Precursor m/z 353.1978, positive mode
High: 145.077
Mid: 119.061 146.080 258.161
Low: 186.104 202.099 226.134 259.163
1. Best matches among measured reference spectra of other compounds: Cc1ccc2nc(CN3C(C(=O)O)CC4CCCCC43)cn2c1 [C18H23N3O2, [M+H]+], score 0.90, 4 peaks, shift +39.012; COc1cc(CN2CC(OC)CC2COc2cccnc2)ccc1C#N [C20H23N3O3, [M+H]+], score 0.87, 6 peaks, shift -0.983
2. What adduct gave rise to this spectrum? [M+H]+
3. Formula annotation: C20H24N4O2
4. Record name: 3-{[(2S,4R)-4-methoxy-1-({6-methylimidazo[1,2-a]pyridin-2-yl}methyl)pyrrolidin-2-yl]methoxy}pyridine
5. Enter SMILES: COC1CC(COc2cccnc2)N(Cc2cn3cc(C)ccc3n2)C1
6. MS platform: Bruker timsTOF Pro 2
7. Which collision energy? 40 eV
8. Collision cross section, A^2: 183.2
